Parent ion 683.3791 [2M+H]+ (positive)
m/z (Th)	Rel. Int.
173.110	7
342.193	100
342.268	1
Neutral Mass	341.1852
Formula	C18H23N5O2
Rdbe	10
Smiles	CCCn1c(CN2CCN3C(=O)C(=O)NCC3C2)nc2ccccc21
Instrument	Bruker timsTOF Pro 2
Collision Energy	20/40/60 eV combined
Ccs	253.2
